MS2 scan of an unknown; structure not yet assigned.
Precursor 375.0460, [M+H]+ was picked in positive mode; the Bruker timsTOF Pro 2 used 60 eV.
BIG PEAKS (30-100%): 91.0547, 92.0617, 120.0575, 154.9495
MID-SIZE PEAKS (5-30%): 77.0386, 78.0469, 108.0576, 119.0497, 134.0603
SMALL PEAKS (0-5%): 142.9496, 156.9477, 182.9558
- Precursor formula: C16H16BrN4O2+
- Key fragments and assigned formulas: 154.9495 C6H4Br+; 119.0497 C8H7O+; 91.0547 C7H7+; 78.0469 C6H6+; 77.0386 C6H5+
- Lost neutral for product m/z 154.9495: C10H12N4O2
- Diagnostic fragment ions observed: 77.0386 = phenyl
- What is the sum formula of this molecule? C16H15BrN4O2
- Total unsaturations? 11
- Present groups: methoxy, benzene ring, aryl bromide
- SMILES: COc1cccc(-c2nnn(CCOc3cccc(Br)c3)n2)c1
- Identified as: 2-[2-(3-bromophenoxy)ethyl]-5-(3-methoxyphenyl)-2H-1,2,3,4-tetrazole
